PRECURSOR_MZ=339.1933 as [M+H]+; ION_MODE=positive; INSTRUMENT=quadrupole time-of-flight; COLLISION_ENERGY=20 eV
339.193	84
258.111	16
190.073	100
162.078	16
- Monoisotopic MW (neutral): 338.1855
- Candidate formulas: C15H31O6P (+0.6 ppm), C18H22N6O (+1.5 ppm), C14H27FN2O6 (+2.1 ppm), C14H30N2O5S (-4.5 ppm), C20H31ClS (+7.5 ppm); 36 CHNOPSFCl formulas within 10 ppm
- Give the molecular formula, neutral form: C18H22N6O
- Which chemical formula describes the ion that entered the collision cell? C18H23N6O+
- Calc. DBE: 11
- Structure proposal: c1cccc(C(CC)CNC(=O)CN(C)c2ncnc3nc[nH]c23)c1
